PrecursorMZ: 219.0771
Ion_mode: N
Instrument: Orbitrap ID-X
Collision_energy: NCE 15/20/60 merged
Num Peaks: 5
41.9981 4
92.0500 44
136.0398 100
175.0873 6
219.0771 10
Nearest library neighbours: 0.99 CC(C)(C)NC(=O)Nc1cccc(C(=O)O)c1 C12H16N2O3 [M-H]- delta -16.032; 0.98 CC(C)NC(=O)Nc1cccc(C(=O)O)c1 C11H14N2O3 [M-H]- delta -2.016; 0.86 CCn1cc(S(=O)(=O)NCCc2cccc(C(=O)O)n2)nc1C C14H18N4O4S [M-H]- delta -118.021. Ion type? [M-H]-. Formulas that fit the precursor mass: C9H14F2N2S (-0.9 ppm), C11H12N2O3 (-1.9 ppm), C6H13ClN6O (+2.0 ppm), C6H12F4N2O2 (+4.0 ppm). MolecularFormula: C11H12N2O3. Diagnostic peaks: 41.9981 = cyanate. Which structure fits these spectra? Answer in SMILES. O=C(Nc1cccc(C(=O)O)c1)NC1CC1.
